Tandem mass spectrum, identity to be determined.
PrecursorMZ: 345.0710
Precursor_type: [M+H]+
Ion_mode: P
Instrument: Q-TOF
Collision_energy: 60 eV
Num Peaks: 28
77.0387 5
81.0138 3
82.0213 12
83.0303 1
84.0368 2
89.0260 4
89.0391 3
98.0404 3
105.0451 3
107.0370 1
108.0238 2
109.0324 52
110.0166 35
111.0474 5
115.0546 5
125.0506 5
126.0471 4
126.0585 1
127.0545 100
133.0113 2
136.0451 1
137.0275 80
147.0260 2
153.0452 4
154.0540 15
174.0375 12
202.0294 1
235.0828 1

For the [M+H]+ case the neutral comes to 345.0710 - 1.0073 = 344.0637 Da.
formula_candidates=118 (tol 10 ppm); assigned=C17H13FN2O3S; error=+1.8 ppm; rdbe=12
Reading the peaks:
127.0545 C10H7+, loss of C7H7FN2O3S
125.0506 C6H6FN2+, loss of C11H8O3S
89.0260 C6H3N+, loss of C11H11FNO3S
77.0387 C6H5+, loss of C11H9FN2O3S; phenyl
Fragment-to-structure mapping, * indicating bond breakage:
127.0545 *c1cccc2ccccc12
The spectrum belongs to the C17H13FN2O3S compound NC(=O)c1ccc(NS(=O)(=O)c2cccc3ccccc23)cc1F.
